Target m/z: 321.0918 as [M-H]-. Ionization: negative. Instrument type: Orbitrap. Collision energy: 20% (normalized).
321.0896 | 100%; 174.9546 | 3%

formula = C18H15ClN4
